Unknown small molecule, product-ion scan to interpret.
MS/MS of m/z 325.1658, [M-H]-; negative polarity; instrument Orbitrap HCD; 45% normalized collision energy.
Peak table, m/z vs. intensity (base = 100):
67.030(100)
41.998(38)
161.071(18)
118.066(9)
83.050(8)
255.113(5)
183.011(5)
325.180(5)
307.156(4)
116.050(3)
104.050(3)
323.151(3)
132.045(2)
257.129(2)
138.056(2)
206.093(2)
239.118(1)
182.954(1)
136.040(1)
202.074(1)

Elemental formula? C18H22N4O2. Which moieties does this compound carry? amide; alcohol; pyridine; pyrazole. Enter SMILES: O=C(NC1CC(Cn2cccn2)CC1O)c1ccnc2c1CCC2.
